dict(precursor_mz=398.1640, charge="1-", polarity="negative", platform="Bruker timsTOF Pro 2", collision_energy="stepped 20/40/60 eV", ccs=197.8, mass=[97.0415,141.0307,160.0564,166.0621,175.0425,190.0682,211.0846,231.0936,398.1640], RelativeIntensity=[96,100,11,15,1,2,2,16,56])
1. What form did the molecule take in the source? [M-H]-
2. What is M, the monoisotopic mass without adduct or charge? 399.1707
3. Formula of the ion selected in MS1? C20H21FN5O3-
4. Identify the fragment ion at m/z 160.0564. C10H7FN-
5. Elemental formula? C20H22FN5O3
6. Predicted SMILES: C1(c2c(C)nn(-c3ccccc3F)c2C)COCCN1C(=O)c1cn(C)c(=O)[nH]1
